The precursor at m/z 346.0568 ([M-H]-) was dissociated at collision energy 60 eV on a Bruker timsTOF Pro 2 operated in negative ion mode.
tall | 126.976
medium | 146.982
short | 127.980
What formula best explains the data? C17H12ClF2N3O. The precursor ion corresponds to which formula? C17H11ClF2N3O-. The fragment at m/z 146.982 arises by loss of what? C11H9N3O. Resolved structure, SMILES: Cn1ccnc1-c1cccc(NC(=O)c2cc(F)c(Cl)cc2F)c1.
